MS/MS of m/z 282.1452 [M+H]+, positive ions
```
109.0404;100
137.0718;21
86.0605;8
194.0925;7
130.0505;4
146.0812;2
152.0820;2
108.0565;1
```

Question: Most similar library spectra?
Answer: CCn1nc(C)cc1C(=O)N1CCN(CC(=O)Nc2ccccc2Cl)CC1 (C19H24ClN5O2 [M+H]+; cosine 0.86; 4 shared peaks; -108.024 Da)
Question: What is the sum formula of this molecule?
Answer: C13H19N3O4
Question: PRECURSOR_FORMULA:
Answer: C13H20N3O4+
Question: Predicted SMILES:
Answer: CCn1nc(C)cc1C(=O)N1CCOCC1CC(=O)O
Question: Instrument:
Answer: Bruker timsTOF Pro 2
Question: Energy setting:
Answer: 40 eV
Question: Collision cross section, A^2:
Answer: 162.5
